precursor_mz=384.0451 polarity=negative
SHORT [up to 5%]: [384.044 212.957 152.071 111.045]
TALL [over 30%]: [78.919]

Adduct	[M-H]-
Neutral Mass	385.0525
Formula	C16H20BrNO5
Diagnostic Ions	78.919 = bromide
Smiles	O=C(O)CC1(NCc2cc3c(cc2Br)OCCO3)CCOCC1
Name	2-(4-{[(7-bromo-2,3-dihydro-1,4-benzodioxin-6-yl)methyl]amino}oxan-4-yl)acetic acid
Instrument	Bruker timsTOF Pro 2
Collision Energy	40 eV
Ccs	187.1
